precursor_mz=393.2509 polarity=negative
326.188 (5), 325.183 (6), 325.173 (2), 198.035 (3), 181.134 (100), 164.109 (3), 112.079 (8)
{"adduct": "[M+HCOO]-", "candidate_formulas": "C19H32N4O2 (+0.5 ppm), C19H40OS2 (+1.8 ppm), C17H37N2O3P (-4.3 ppm); 14 CHNOPSFCl formulas within 10 ppm", "formula": "C19H32N4O2", "smiles": "O=C(NCC1CC1)C1CCCN(C(=O)NCC2CCN(C3CC3)C2)C1", "name": "N3-(cyclopropylmethyl)-N1-[(1-cyclopropylpyrrolidin-3-yl)methyl]piperidine-1,3-dicarboxamide", "instrument": "Bruker timsTOF Pro 2", "collision_energy": "40 eV", "ccs": "201.2"}
